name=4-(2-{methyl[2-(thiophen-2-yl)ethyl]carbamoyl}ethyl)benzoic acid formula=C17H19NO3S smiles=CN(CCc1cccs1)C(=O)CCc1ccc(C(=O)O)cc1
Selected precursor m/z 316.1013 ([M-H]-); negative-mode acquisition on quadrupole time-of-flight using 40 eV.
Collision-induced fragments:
strong: 162.093 | medium: 195.082 160.077 140.055 131.050 103.055 97.012 96.004
Ion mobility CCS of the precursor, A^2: 177.6
